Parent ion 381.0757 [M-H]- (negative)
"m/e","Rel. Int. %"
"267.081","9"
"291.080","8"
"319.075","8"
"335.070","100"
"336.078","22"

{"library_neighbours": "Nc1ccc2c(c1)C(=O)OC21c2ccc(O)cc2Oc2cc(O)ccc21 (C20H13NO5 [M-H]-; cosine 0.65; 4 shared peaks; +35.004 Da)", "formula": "C24H14O5", "neutral_losses": "CH2O2 (formic acid (or H2O + CO)) to 335.070", "class": "Organoheterocyclic compounds > Benzopyrans > 1-benzopyrans", "groups": "lactone, phenol, benzene ring", "smiles": "O=C1OC2(c3ccc(O)cc3Oc3cc(O)ccc32)c2cccc3cccc1c23", "name": "Resorcinolnaphthalein", "instrument": "Orbitrap ID-X", "collision_energy": "60% (normalized)"}
